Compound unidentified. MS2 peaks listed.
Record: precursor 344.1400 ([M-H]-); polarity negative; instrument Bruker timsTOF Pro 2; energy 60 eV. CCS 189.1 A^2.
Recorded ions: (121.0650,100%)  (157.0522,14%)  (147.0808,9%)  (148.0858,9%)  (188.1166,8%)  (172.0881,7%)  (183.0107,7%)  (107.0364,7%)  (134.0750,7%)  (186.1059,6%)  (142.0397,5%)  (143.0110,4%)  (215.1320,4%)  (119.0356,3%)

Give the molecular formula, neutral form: C16H20ClN7
Proposed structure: Nc1ncnc(N2CC(c3nc(C4CC4)n[nH]3)C(C3CC3)C2)c1Cl
